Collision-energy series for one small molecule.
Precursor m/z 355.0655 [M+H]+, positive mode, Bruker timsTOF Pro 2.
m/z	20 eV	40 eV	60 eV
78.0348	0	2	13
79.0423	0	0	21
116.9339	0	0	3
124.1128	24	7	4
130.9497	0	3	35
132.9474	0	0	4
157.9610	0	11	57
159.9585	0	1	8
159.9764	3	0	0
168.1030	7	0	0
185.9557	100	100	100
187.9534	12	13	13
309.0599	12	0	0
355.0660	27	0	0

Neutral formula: C15H19BrN2O3. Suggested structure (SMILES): C1CCCC2CC(C(=O)O)N(C(=O)c3cc(Br)cn3C)C12. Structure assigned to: 1-(4-bromo-1-methyl-1H-pyrrole-2-carbonyl)-octahydro-1H-indole-2-carboxylic acid.
